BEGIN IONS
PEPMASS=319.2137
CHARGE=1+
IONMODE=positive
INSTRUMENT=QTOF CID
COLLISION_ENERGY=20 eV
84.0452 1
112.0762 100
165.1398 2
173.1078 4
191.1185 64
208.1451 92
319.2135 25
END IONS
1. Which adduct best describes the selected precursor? [M+H]+
2. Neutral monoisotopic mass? 318.2056
3. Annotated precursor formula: C17H27N4O2+
4. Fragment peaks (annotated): 208.1451 C11H18N3O+; 191.1185 C11H15N2O+; 173.1078 C11H13N2+; 112.0762 C6H10NO+
5. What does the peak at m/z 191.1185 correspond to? C11H15N2O+
6. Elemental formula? C17H26N4O2
7. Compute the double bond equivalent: 7
8. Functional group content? amide, lactam, pyrazole
9. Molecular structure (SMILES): CCN1CC(NC(=O)c2cn(C)nc2C2CCCCC2)CC1=O
10. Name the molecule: 3-cyclohexyl-N-(1-ethyl-5-oxopyrrolidin-3-yl)-1-methyl-1H-pyrazole-4-carboxamide
